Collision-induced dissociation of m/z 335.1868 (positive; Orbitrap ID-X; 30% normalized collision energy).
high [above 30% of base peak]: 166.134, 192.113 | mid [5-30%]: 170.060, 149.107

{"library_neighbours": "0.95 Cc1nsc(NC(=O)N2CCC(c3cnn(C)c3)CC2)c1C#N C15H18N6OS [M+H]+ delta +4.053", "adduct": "[M+H]+", "candidate_formulas": "C20H22N4O (+0.5 ppm), C10H20F2N10O (+1.7 ppm), C17H23FN4O2 (-2.9 ppm), C8H25F2N8O2P (-3.3 ppm), C18H27N2O2P (-4.5 ppm); 17 CHNOPSFCl formulas within 5 ppm", "formula": "C20H22N4O", "fragments": "192.113 C10H14N3O+, 170.060 C11H8NO+, 166.134 C9H16N3+", "smiles": "O=C(c1ccc(-c2ccccc2)[nH]1)N1CCC(Cc2ncc[nH]2)CC1"}
